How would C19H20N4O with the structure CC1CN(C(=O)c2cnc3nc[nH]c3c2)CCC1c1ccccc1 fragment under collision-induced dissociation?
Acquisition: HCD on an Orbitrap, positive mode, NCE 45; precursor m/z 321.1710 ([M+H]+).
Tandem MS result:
{"peaks": [[148.050,100],[146.035,25],[174.128,15],[321.171,9],[120.056,7],[91.054,5],[82.065,4],[175.061,3]]}
